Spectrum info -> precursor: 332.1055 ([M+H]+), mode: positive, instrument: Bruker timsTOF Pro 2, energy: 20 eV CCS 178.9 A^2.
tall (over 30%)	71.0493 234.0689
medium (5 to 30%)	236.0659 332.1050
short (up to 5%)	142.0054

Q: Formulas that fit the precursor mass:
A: C15H19ClFNO4 (-1.3 ppm), C18H18ClNO3 (+2.1 ppm), C16H14FN3O4 (+4.2 ppm), C13H27Cl2NS2 (+6.1 ppm), C11H12F3N7O2 (-6.7 ppm); 66 CHNOPSFCl formulas within 10 ppm
Q: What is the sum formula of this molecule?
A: C18H18ClNO3
Q: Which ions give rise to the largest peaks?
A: 234.0689 C13H13ClNO+; 71.0493 C4H7O+
Q: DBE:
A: 10
Q: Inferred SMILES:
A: Cc1cccc(Oc2ccc(Cl)cc2NC(=O)C2CCCO2)c1
